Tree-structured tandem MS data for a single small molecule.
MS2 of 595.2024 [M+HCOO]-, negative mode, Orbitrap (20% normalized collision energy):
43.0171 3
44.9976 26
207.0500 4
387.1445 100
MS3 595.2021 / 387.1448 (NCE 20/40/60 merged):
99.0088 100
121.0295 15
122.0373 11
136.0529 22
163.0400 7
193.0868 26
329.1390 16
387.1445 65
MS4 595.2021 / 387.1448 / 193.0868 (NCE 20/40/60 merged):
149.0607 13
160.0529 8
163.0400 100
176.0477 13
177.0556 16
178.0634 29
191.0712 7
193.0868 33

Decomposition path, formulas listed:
C28H35O14-, minus C7H12O7 gives C21H23O7-, minus C10H10O4 gives C11H13O3-
MolecularFormula: C27H34O12. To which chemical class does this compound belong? Lignans, neolignans and related compounds / Lignan glycosides. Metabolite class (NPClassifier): Shikimates and Phenylpropanoids; Lignans; Dibenzylbutyrolactone lignans. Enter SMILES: COc1ccc(CC2COC(=O)C2(O)Cc2ccc(OC3OC(CO)C(O)C(O)C3O)c(OC)c2)cc1OC. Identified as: Tracheloside. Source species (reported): Trachelospermum asiaticum, Carthamus tinctorius, Trachelospermum jasminoides and 2 more.
